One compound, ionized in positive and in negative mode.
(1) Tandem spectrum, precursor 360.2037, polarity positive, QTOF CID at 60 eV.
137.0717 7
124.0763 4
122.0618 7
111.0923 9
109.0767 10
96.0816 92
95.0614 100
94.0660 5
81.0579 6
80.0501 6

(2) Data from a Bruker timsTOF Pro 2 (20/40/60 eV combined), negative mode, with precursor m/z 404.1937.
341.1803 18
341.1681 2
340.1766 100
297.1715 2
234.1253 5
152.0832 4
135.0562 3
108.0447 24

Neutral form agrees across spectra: 359.1964 from 360.2037 as [M+H]+; 359.1955 from 404.1937 as [M+HCOO]-.
1. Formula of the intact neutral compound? C18H25N5O3
2. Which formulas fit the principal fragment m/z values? from the [M+HCOO]- precursor, 340.1766 C18H22N5O2-, 234.1253 C12H16N3O2-, 152.0832 C7H10N3O-, 135.0562 C7H7N2O-, 108.0447 C6H6NO-
3. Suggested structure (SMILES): Cn1nccc1CCC(=O)N1CCCC(O)(Cc2nc(C3CC3)no2)C1
